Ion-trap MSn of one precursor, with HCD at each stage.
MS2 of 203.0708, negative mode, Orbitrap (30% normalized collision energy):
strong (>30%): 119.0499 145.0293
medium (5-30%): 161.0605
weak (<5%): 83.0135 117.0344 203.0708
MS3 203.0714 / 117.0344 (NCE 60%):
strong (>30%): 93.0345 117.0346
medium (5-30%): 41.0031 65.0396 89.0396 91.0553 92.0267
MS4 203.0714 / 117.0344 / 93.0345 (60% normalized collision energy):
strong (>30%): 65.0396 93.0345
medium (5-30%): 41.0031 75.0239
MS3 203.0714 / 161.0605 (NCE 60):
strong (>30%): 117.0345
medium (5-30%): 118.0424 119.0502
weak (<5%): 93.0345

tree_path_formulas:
C12H11O3-, minus C4H6O2 gives C8H5O-, minus C2 gives C6H5O-
C12H11O3-, minus C2H2O gives C10H9O2-
Adduct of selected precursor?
[M-H]-
Assigned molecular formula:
C12H12O3
Write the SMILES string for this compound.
C(=Cc1ccc(O)cc1)C(O)=CC(C)=O
